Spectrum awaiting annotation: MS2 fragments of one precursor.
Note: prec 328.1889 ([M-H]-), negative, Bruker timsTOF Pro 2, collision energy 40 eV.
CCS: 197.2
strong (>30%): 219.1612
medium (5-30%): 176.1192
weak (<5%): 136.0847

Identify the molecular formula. C16H23N7O. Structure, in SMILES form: CC(C)c1n[nH]c(C2CN(C(=O)Cn3nccn3)CC2C2CC2)n1.
